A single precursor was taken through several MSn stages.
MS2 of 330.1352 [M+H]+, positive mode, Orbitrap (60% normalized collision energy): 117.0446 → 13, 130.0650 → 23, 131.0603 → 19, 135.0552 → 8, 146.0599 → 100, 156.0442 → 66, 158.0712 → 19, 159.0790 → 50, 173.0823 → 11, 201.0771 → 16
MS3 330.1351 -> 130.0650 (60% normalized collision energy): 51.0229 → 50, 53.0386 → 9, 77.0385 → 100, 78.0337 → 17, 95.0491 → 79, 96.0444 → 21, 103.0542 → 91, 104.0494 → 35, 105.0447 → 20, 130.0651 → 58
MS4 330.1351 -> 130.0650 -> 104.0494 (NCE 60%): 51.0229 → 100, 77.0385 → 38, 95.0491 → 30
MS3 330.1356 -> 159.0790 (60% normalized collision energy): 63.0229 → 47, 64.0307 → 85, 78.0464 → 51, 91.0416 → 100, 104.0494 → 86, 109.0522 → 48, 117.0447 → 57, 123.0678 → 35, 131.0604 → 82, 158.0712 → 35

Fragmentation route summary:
C19H16N5O+ -(C10H8N4O)-> C9H8N+ -(C2H2)-> C7H6N+
C19H16N5O+ -(C10H7N2O)-> C9H9N3+
What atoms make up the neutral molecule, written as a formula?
C19H15N5O
Canonical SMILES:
O=C(NCc1ccnc(-n2ccnc2)c1)c1cncc2ccccc12
